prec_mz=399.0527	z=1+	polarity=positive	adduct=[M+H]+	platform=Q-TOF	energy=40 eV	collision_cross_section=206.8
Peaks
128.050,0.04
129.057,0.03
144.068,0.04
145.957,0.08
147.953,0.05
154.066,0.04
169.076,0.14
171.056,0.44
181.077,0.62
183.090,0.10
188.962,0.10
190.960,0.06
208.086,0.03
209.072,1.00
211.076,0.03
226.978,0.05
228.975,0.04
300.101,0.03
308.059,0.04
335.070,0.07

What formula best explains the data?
C18H12Cl2N6O
Interpreted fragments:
188.962 C6H3Cl2N2O+; 145.957 C5H2Cl2N+; 129.057 C9H7N+; 128.050 C9H6N+
Detected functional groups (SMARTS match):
amide, benzene ring, pyridine, aryl chloride
Which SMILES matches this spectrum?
Cc1c(C(=O)Nc2cc(Cl)c(Cl)cn2)nnn1-c1cccc2cnccc12
